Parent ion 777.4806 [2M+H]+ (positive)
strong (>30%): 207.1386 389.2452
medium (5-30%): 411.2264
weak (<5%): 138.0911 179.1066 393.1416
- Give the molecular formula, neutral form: C22H32N2O4
- Which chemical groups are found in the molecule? amide; lactam; benzene ring
- Deduced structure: CCOc1ccc(C(C)(C)C(=O)NC2CCC(=O)NC23CCC3)cc1OCC
- Which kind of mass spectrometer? Bruker timsTOF Pro 2
- CE: stepped 20/40/60 eV
- CCS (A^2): 268.9
